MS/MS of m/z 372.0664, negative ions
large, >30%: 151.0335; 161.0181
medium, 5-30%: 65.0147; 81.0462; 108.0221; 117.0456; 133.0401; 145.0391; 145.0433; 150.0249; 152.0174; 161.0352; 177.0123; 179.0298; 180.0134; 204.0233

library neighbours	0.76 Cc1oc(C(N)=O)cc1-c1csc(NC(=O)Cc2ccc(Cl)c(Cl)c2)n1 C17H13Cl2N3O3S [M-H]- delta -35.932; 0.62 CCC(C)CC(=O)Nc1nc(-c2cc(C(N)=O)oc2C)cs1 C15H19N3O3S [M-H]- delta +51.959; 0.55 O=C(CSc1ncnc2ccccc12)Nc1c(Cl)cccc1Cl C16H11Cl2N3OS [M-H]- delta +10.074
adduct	[M-H]-
neutral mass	373.0732
formula	C17H15N3O5S
smiles	COc1ccc(C(=O)Nc2nc(-c3cc(C(N)=O)oc3C)cs2)c(O)c1
instrument	Bruker timsTOF Pro 2
collision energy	60 eV
ccs	192.8
